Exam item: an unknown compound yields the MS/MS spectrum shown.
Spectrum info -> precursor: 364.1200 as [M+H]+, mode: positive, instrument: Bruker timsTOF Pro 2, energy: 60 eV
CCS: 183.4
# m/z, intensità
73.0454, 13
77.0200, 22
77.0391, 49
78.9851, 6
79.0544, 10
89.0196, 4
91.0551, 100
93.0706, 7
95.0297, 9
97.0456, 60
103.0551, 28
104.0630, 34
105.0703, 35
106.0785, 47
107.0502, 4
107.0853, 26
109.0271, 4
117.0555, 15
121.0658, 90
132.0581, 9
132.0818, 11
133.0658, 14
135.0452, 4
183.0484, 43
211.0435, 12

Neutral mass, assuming [M+H]+: 364.1200 - 1.0073 = 363.1127 Da.
Elemental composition C16H20F3NO3S (+3.1 ppm, RDBE 6), picked from 96 formulas within 10 ppm.
Subformula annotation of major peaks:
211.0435 C10H11O3S+, loss of C6H10F3N
107.0853 C8H11+, loss of C8H10F3NO3S
105.0703 C8H9+, loss of C8H12F3NO3S
77.0391 C6H5+, loss of C10H16F3NO3S; phenyl
77.0200 C3H3F2+, loss of C13H18FNO3S
Putative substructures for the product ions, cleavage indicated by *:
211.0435 *C(=O)c1cc(S(C)(=O)=O)cc(C)c1C
107.0853 *c1cc(*)c(C)c(C)c1
105.0703 *c1cc(*)c(C)c(C)c1
Spectrum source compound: Cc1cc(S(C)(=O)=O)cc(C(=O)NC(C)(C2CC2)C(F)(F)F)c1C, C16H20F3NO3S.
